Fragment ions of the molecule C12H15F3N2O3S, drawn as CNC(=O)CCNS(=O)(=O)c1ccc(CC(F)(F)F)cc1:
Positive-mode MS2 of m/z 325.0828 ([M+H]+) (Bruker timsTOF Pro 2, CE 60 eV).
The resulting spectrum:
83.029:3 99.023:2 109.045:100 119.029:12 139.036:23 147.036:2 159.042:18 187.048:4
Collision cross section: 171.3
